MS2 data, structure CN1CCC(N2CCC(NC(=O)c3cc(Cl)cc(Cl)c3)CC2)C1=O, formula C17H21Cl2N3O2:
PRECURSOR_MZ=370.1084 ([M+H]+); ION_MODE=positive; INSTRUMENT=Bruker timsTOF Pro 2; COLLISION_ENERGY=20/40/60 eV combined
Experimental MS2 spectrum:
99.0929 6 C5H11N2+
110.0975 8 C7H12N+
127.0876 20 C6H11N2O+
172.9570 13 C7H3Cl2O+
181.1343 14 C10H17N2O+
242.0142 5 C11H10Cl2NO+
299.0724 25 C14H17Cl2N2O+
370.1099 100 C17H22Cl2N3O2+
